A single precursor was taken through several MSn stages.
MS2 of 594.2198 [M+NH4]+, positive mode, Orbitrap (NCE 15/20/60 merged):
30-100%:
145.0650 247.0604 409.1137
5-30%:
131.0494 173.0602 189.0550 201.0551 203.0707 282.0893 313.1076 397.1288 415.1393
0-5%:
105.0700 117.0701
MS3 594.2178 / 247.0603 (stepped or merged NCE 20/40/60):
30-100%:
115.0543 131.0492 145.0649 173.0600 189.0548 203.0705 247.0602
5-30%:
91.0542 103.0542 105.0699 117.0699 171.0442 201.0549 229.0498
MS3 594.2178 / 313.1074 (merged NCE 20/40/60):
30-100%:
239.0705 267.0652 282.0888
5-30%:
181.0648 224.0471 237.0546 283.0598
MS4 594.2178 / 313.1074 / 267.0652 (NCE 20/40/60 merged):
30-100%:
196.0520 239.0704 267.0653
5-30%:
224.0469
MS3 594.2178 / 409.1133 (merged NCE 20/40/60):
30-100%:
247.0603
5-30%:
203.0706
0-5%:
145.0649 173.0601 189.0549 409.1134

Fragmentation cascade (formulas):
C28H36NO13+, minus C15H25NO8 gives C13H11O5+
C28H36NO13+, minus C10H19NO8 gives C18H17O5+, minus C2H6O gives C16H11O4+
C28H36NO13+, minus C9H15NO3 gives C19H21O10+
- Neutral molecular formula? C28H32O13
- Based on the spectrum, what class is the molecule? Lignans, neolignans and related compounds / Lignan glycosides
- Name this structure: (-)-beta-Peltatin-5-o-beta-D-glucopyranoside
- Inferred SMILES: COc1cc(C2c3cc4c(c(OC5OC(CO)C(O)C(O)C5O)c3CC3COC(=O)C32)OCO4)cc(OC)c1OC
- Occurrence, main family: Berberidaceae
